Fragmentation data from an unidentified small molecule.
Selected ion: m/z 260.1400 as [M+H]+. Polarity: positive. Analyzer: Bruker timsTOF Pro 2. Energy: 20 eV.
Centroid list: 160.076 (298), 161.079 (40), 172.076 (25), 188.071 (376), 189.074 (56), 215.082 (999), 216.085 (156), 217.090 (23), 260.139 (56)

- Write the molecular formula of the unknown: C14H17N3O2
- Functional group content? amide; secondary amine; benzene ring
- Which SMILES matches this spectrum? CCNCc1cccc(NC(=O)c2ncoc2C)c1
